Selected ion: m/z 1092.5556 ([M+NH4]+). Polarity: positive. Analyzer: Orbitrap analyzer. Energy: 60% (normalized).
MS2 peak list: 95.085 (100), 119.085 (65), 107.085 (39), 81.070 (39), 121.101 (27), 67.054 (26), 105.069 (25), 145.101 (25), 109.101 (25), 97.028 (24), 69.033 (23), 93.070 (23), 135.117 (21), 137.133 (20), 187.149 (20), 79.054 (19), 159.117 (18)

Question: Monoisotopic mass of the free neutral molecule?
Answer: 1074.5247
Question: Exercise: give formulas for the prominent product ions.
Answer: 97.028 C5H5O2+; 81.070 C6H9+; 69.033 C4H5O+; 67.054 C5H7+
Question: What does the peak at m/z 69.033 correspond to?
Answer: C4H5O+
Question: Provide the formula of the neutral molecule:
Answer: C52H82O23
Question: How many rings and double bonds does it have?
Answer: 12
Question: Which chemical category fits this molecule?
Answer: Prenol lipids / Terpene glycosides
Question: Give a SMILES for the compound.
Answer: CC1(C)CCC2(C(=O)OC3OC(CO)C(O)C(O)C3O)C(O)CC3(C)C(=CCC4C5(C)CCC(OC6OC(C(=O)O)C(OC7OCC(O)C(O)C7O)C(OC7OCC(O)(CO)C7O)C6O)C(C)(C)C5CCC43C)C2C1
